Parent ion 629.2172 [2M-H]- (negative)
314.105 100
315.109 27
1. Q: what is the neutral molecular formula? C18H13N5O
2. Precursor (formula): C36H25N10O2-
3. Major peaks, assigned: 314.105 C18H12N5O-
4. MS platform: Bruker timsTOF Pro 2
5. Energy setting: 20 eV
6. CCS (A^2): 232.7
